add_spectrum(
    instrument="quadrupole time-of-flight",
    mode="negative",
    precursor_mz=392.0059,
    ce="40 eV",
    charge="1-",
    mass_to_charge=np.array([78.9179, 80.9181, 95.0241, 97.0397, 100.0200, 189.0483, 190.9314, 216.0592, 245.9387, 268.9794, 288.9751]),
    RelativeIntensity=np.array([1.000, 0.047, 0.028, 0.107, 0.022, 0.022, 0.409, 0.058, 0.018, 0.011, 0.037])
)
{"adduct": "[M+HCOO]-", "neutral_mass": "347.0081", "formula": "C12H12BrF2N3O2", "precursor_ion": "C13H13BrF2N3O4-", "fragments": "190.9314 C6H2BrF2-, 97.0397 C4H5N2O-, 78.9179 Br-", "rdbe": "7", "smiles": "CNC(=O)NC1CN(C(=O)c2cc(F)cc(Br)c2F)C1"}
